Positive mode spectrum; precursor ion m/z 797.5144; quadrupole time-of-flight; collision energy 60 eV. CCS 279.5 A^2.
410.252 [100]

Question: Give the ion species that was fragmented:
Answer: [2M+Na]+
Question: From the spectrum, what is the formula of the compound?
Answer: C21H33N5O2
Question: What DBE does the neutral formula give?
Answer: 8
